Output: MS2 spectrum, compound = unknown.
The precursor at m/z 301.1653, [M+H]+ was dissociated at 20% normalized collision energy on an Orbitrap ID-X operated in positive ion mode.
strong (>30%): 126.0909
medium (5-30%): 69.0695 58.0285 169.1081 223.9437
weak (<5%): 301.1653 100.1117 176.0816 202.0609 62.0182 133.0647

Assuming [M+H]+, subtracting the adduct gives 301.1653 - 1.0073 = 300.1580 Da for the neutral.
Against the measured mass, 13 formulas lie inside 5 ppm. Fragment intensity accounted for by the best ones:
C16H20N4O2 -2.0 ppm, 95%
C11H20F4N4O +2.3 ppm, 85%
C9H17FN10O +3.1 ppm, 93%
Equal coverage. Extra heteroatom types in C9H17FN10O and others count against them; C16H20N4O2 stands (-2.0 ppm, RDBE 9).
Product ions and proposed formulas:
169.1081 C7H13N4O+, loss of C9H8O
126.0909 C7H12NO+, loss of C9H9N3O
100.1117 C6H14N+, loss of C10H7N3O2
69.0695 C5H9+, loss of C11H12N4O2
58.0285 C2H4NO+, loss of C14H17N3O
Our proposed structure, CN(C(=O)NCc1noc(-c2ccccc2)n1)C1CCCC1, matches the formula C16H20N4O2.
